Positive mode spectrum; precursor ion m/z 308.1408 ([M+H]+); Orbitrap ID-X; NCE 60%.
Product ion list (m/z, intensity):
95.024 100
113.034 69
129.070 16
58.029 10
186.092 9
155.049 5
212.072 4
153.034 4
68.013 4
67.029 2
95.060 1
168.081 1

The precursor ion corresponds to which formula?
C18H18N3O2+
What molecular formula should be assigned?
C18H17N3O2
Rings/DBs:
12
How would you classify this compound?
Naphthalenecarboxylic acids and derivatives
Structure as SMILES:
CNC(=O)c1ccc2cc(C3(O)CCn4cncc43)ccc2c1
Name:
Orteronel
